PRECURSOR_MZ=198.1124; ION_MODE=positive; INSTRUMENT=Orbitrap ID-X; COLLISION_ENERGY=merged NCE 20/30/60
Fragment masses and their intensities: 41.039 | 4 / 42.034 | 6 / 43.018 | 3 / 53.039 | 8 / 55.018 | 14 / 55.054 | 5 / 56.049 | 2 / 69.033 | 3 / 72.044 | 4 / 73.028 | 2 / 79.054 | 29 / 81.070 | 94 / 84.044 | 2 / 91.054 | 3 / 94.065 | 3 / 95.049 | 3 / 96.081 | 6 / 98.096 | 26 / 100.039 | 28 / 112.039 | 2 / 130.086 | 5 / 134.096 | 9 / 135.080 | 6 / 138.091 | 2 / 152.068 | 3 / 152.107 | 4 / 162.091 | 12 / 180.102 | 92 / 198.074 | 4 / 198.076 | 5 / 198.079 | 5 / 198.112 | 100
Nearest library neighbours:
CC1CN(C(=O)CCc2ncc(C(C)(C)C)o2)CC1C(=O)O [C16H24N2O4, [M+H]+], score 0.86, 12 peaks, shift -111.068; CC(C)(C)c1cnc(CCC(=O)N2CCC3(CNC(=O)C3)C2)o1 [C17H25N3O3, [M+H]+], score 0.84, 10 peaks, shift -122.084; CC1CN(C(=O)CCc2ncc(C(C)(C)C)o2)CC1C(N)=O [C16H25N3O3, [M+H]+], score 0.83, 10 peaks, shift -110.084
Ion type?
[M+H]+
Give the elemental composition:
C10H15NO3
Product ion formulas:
180.102 C10H14NO2+, 98.096 C6H12N+, 55.018 C3H3O+
What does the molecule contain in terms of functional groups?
carboxylic acid
Proposed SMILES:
O=C(O)CCc1ncc(C(C)(C)C)o1
